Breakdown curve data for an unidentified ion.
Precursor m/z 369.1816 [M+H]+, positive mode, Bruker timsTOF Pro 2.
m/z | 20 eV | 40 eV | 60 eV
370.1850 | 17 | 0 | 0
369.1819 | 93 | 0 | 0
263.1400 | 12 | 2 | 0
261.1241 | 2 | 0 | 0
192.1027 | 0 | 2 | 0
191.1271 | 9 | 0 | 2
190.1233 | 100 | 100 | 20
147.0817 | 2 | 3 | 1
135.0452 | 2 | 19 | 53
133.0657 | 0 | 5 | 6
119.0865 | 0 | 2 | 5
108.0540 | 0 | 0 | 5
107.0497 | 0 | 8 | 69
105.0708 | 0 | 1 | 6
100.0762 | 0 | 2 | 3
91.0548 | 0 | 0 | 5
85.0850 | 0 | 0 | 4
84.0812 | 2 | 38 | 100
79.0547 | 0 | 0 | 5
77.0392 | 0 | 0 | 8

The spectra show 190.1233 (C12H16NO+) as the strongest signal at low energy, with 84.0812 (C5H10N+) taking its place at high energy.
MS2 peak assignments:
263.1400 C14H19N2O3+, 190.1233 C12H16NO+, 135.0452 C8H7O2+, 107.0497 C7H7O+, 84.0812 C5H10N+
Which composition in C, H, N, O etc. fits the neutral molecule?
C21H24N2O4
Structure, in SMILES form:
O1c2ccccc2CN(C(C)C(=O)NCc2ccc(C(=O)O)cc2)CC1C
